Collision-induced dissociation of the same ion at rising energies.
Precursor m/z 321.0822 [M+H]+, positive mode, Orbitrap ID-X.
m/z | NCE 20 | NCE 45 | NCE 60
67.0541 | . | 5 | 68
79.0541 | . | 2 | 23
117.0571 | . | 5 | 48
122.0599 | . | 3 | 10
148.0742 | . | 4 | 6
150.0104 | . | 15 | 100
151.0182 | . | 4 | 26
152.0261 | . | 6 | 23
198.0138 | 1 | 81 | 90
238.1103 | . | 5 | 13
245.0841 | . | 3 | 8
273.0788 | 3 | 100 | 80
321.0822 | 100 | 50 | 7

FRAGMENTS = 273.0788 C15H14ClN2O+; 238.1103 C15H14N2O+
FORMULA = C16H17ClN2OS
SMILES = CSc1nc2c(c(=O)n1-c1cccc(Cl)c1C)CCCC2
